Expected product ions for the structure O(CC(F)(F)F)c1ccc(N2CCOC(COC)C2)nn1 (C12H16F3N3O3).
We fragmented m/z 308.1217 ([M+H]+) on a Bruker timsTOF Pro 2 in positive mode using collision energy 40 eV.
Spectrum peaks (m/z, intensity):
> (109.0642,61)
> (122.0357,41)
> (136.0512,69)
> (137.0592,310)
> (180.0773,48)
> (193.0590,45)
> (206.0540,75)
> (218.0539,42)
> (220.0699,1000)
> (232.0696,169)
> (276.0961,177)
